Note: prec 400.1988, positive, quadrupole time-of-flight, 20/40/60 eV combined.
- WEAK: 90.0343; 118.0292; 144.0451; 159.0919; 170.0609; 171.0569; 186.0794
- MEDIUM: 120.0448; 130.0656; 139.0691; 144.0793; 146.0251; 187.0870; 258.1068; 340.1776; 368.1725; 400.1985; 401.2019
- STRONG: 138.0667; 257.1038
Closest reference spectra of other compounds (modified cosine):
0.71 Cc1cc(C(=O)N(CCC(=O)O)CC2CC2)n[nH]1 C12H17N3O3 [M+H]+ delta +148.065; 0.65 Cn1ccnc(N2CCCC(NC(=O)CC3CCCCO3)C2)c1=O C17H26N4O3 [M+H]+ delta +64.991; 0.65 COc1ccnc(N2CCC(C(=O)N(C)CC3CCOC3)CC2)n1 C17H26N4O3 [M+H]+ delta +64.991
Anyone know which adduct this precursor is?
[M+H]+
What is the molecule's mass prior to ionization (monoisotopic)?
399.1907
Elemental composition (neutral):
C20H25N5O4
What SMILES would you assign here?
COC(=O)C1CCCCN1C(=O)c1cccc(NC(=O)CCc2cn(C)nn2)c1
